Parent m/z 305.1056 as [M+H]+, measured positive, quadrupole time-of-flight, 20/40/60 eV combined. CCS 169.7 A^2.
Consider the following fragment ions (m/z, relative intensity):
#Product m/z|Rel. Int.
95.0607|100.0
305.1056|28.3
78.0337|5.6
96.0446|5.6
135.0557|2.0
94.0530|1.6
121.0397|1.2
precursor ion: C16H18ClN2O2+
formula: C16H17ClN2O2
smiles: Cc1cc(Cl)ccc1OCCCC(=O)Nc1ccncc1
